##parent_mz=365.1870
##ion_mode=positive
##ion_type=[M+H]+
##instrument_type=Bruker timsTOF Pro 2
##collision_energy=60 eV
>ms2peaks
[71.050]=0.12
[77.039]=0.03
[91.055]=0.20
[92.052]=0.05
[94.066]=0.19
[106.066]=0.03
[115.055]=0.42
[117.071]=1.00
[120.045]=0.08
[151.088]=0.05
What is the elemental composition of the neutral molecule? C22H24N2O3
Which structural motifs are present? amide; benzene ring
Structure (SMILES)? CN(C(=O)c1cccc(NC(=O)C2CCCO2)c1)C1CCc2ccccc21
